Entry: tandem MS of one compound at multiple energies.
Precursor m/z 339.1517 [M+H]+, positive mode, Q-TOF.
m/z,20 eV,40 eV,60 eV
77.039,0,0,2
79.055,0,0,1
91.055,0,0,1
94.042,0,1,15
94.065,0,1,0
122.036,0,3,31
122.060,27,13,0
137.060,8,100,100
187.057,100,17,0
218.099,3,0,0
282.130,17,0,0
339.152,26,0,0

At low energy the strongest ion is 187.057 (C9H9F2O2+), but at high energy 137.060 (C8H9O2+) outgrows it.
- What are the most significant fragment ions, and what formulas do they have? 187.057 C9H9F2O2+; 137.060 C8H9O2+; 122.060 C7H8NO+; 122.036 C7H6O2+; 94.042 C6H6O+
- Candidate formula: C17H20F2N2O3
- Compound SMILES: c1c(C)[nH]c(C(=O)N(C)Cc2ccc(OC(F)F)c(OC)c2)c1C
